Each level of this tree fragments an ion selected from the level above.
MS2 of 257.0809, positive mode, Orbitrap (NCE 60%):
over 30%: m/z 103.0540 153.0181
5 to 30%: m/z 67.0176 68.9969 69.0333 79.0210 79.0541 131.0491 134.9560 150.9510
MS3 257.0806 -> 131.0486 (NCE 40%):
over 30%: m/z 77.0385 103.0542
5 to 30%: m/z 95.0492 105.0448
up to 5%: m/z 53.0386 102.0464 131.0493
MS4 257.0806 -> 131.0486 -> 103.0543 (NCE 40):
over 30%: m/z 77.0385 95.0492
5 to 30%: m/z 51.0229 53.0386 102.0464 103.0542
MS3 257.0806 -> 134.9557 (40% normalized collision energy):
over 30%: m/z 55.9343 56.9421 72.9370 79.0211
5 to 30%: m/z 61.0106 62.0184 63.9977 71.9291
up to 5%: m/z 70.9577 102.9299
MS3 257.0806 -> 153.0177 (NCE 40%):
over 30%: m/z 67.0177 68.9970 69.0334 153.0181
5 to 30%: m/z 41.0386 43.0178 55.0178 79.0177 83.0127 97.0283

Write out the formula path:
C15H13O4+ -(C6H6O3)-> C9H7O+ -(CO)-> C8H7+
C15H13O4+ -(C8H8)-> C7H5O4+
Adduct: [M+H]+. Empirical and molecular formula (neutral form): C15H12O4. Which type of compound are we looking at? Phenylpropanoids and polyketides > Linear 1,3-diarylpropanoids. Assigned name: Pinocembrin chalcone. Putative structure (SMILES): c1cccc(C=CC(=O)c2c(O)cc(O)cc2O)c1.
